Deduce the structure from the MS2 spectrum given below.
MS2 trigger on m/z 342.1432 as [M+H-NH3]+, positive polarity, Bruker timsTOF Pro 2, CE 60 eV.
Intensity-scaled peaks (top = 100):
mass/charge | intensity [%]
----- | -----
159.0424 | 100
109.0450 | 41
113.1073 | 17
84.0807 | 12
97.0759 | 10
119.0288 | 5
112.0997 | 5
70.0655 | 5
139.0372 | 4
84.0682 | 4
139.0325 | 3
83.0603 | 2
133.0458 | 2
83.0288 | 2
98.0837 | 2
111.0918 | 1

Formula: C16H21F3N4O2
Smiles: CC(C(=O)NC(N)=O)N1CCN(Cc2ccc(C(F)(F)F)cc2)CC1
